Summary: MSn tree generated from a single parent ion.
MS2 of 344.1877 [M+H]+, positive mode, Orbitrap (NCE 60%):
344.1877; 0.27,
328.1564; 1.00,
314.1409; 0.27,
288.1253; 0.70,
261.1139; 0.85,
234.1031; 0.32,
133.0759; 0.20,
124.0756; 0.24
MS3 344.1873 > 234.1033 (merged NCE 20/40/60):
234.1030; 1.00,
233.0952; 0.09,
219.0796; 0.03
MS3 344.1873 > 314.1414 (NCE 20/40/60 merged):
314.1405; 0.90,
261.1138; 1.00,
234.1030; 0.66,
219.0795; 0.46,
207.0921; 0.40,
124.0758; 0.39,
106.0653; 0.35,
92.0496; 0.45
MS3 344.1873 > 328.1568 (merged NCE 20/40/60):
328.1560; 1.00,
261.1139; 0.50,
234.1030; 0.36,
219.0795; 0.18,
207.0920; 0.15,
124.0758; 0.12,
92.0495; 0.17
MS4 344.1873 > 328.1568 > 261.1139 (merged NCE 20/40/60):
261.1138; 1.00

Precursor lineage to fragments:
C21H22N5+ -(C6H10N2)-> C15H12N3+
C21H22N5+ -(C2H6)-> C19H16N5+
C21H22N5+ -(CH4)-> C20H18N5+
1. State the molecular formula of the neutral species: C21H21N5
2. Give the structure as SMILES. Cc1cccc(-c2[nH]c(C(C)(C)C)nc2-c2ccc3nccnc3c2)n1
